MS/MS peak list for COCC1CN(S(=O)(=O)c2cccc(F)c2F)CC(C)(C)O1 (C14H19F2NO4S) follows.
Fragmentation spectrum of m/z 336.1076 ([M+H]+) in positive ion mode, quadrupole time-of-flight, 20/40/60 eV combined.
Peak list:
peak_mz,Abund,Ion
159.126,100,C8H17NO2+
84.081,71,C5H10N+
113.020,11,C6H3F2+
176.982,9,C6H3F2O2S+
206.010,6,C7H6F2NO2S+
158.118,5,C8H16NO2+
116.070,2,C5H10NO2+
141.027,2,
